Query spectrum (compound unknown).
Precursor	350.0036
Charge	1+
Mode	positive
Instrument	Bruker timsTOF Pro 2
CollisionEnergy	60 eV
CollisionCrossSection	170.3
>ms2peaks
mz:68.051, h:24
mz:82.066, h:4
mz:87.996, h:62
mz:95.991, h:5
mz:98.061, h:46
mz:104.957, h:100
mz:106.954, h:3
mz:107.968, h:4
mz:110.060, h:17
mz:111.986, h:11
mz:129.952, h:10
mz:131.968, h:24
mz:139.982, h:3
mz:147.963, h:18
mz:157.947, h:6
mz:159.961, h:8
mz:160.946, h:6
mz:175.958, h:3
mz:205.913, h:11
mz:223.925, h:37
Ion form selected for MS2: [M+H]+
What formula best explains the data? C11H12ClN3O4S2
Give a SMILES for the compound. s1c(Cl)cc(C(=O)NCc2c(C)noc2C)c1S(N)(=O)=O
